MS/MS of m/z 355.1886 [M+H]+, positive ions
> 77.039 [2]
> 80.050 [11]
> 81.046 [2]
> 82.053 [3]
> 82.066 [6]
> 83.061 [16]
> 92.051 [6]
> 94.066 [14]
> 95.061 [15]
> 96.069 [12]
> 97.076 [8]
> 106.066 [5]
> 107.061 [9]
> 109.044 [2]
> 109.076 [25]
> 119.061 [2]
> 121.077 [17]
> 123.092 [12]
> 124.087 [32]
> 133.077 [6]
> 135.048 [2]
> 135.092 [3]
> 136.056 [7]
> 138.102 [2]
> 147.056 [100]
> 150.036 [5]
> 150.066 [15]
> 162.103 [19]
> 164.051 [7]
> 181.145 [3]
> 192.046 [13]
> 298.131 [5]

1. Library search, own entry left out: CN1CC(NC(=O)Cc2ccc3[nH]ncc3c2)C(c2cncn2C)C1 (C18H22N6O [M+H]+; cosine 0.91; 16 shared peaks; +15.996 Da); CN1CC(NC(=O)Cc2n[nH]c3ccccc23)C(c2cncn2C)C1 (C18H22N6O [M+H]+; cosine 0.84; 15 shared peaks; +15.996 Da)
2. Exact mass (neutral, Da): 354.1804
3. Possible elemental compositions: C18H22N6O2 (+2.5 ppm), C17H32ClFO2S (+5.0 ppm), C26H23F (+8.3 ppm); 50 CHNOPSFCl formulas within 10 ppm
4. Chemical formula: C18H22N6O2
5. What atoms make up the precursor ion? C18H23N6O2+
6. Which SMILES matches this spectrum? C1(c2cncn2C)CN(C)CC1NC(=O)Cc1ccc2[nH]c(=O)[nH]c2c1
7. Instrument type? Bruker timsTOF Pro 2
8. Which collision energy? 60 eV
9. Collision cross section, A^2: 194.2
